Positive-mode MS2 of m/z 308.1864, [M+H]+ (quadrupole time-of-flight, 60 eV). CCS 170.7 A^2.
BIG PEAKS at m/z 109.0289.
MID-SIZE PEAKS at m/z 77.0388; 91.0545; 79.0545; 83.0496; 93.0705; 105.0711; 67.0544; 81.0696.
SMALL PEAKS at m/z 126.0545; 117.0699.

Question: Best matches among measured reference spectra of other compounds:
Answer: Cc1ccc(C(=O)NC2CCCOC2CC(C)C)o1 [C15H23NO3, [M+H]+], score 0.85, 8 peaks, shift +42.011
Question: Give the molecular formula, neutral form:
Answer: C17H25NO4
Question: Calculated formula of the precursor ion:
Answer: C17H26NO4+
Question: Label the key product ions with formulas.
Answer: 109.0289 C6H5O2+, 91.0545 C7H7+, 83.0496 C5H7O+, 79.0545 C6H7+, 77.0388 C6H5+
Question: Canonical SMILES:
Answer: Cc1ccc(C(=O)NC(C2CCOCC2)C2(CO)CCC2)o1
